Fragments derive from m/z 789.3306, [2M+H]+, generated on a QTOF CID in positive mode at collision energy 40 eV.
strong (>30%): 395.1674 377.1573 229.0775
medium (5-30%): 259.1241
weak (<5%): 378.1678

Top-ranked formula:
C22H20F2N4O
Which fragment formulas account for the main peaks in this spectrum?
395.1674 C22H21F2N4O+; 377.1573 C22H19F2N4+; 229.0775 C13H10FN2O+
2D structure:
O=C(Nc1c(F)cccc1NC1CC1)c1nn(-c2ccccc2F)c2c1CCC2
